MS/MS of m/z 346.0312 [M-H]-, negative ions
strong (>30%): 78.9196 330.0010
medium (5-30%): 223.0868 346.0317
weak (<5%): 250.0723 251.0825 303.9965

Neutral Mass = 347.0382
Formula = C14H14BrN5O
Fragments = 330.0010 C13H9BrN5O-, 251.0825 C13H9N5O-, 78.9196 Br-
Diagnostic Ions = 78.9196 = bromide
Smiles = COc1cc(Nc2nc(C)nc3c2cnn3C)ccc1Br
Instrument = Bruker timsTOF Pro 2
Collision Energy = 40 eV
Ccs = 174.1
